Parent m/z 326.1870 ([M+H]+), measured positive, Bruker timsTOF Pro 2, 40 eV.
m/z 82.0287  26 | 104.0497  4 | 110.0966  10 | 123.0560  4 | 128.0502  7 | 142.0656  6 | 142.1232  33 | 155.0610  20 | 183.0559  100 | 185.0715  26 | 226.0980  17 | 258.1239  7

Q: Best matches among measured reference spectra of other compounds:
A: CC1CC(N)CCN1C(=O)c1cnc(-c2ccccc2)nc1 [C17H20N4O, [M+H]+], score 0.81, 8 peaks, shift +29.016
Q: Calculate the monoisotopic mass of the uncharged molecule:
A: 325.1790
Q: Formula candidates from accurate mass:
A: C19H23N3O2 (+2.1 ppm), C11H27N5O4S (+4.1 ppm), C11H28ClN7S (-5.6 ppm), C14H21F2N7 (-9.0 ppm), C17H22F3N3 (+9.7 ppm); 27 CHNOPSFCl formulas within 10 ppm
Q: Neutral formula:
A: C19H23N3O2
Q: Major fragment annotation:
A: 185.0715 C11H9N2O+; 183.0559 C11H7N2O+; 155.0610 C10H7N2+; 142.1232 C8H16NO+; 82.0287 C4H4NO+
Q: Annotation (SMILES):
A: COCCN(C(=O)c1cnc(-c2ccccc2)nc1)C1CCCC1
